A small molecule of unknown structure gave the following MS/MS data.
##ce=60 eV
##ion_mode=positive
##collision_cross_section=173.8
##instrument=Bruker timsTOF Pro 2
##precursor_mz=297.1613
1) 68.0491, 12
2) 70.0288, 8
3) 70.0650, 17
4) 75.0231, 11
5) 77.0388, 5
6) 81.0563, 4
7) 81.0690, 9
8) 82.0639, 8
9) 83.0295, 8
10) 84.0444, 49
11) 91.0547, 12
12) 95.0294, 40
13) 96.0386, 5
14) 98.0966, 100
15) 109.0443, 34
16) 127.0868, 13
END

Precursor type [M+H]+; M(neutral) = 297.1613 - 1.0073 = 296.1540 Da.
Taking C15H21FN2O3 from the 24 candidates at 10 ppm (+1.4 ppm error, RDBE 6).
Main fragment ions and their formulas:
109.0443 C7H6F+, loss of C8H16N2O3; fluorobenzyl
98.0966 C6H12N+, loss of C9H10FNO3
95.0294 C6H4F+, loss of C9H18N2O3
84.0444 C4H6NO+, loss of C11H16FNO2
70.0650 C4H8N+, loss of C11H14FNO3
For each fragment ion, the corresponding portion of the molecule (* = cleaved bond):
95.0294 *c1ccc(F)cc1
With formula C15H21FN2O3, the structure that explains the spectrum is CC1CN(C(=O)NCCOc2ccc(F)cc2)CC(C)O1.
